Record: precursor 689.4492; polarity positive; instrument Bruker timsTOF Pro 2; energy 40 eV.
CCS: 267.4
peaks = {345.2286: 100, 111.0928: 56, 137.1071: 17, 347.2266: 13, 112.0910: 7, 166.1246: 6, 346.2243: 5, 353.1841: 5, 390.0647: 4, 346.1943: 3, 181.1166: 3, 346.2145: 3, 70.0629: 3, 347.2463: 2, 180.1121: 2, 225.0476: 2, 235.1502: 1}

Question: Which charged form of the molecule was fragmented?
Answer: [2M+H]+
Question: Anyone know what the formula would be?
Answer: C19H28N4O2
Question: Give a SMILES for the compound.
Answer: n1(C)nc(C)c(C(C)NC(=O)NC(C)COc2cccc(C)c2)c1C
